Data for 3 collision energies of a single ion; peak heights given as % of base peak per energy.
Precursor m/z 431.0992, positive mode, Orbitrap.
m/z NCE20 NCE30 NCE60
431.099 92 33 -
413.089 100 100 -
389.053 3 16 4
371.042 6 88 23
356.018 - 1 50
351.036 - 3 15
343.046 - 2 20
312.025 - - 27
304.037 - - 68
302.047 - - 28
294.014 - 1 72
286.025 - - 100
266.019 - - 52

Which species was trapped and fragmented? [M+H]+
So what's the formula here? C17H17F3N4O4S
Output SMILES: Cc1[nH]nc(C(F)(F)F)c1Cc1sc2c(c1C(=O)O)c(=O)n(C)c(=O)n2C(C)C
